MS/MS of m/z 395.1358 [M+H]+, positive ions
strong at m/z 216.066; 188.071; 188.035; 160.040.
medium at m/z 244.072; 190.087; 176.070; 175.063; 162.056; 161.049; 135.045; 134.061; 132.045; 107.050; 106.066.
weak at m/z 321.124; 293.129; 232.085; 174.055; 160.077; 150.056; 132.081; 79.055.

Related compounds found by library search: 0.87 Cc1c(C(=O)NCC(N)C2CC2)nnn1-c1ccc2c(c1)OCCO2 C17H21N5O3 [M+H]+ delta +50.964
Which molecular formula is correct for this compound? C20H18N4O5
Top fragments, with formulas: 244.072 C12H10N3O3+, 162.056 C9H8NO2+, 161.049 C9H7NO2+, 160.040 C9H6NO2+, 135.045 C8H7O2+, 134.061 C8H8NO+, 107.050 C7H7O+, 106.066 C7H8N+
In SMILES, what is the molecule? Cc1c(C(=O)NC(C(=O)O)c2ccccc2)nnn1-c1ccc2c(c1)OCCO2
Instrument: Bruker timsTOF Pro 2
Energy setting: 40 eV
CCS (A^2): 199.5
